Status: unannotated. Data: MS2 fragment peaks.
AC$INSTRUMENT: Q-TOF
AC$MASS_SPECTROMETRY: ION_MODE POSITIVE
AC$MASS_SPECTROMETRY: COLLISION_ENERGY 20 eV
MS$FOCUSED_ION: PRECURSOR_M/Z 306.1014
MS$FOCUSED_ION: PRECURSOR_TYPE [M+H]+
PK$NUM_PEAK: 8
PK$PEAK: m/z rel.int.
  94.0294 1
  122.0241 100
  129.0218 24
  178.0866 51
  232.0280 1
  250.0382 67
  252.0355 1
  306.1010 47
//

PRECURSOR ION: C15H17ClN3O2+
FORMULA: C15H16ClN3O2
RDBE: 9
SMILES: CC(C)COc1ncccc1C(=O)Nc1ncccc1Cl
NAME: N-(3-chloropyridin-2-yl)-2-(2-methylpropoxy)pyridine-3-carboxamide
